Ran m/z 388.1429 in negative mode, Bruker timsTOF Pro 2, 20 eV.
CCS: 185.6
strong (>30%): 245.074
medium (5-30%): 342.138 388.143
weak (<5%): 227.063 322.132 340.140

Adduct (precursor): [M+HCOO]-. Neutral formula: C17H18FN5O2. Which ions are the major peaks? 342.138 C17H17FN5O2-, 245.074 C13H10FN2O2-. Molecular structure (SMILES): Cn1cnnc1CC1(O)CCCN(C(=O)c2ccc(F)c(C#N)c2)C1.
